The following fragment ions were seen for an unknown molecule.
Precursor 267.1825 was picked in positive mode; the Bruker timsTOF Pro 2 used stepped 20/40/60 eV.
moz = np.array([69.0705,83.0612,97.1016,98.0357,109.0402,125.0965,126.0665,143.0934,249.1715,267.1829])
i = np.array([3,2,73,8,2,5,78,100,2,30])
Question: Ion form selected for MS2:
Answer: [M+H]+
Question: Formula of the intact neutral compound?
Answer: C13H22N4O2
Question: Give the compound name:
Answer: N-[3-(5-oxo-2,5-dihydro-1H-1,2,4-triazol-3-yl)propyl]cycloheptanecarboxamide
Question: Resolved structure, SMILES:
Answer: O=C(NCCCc1nc(=O)[nH][nH]1)C1CCCCCC1
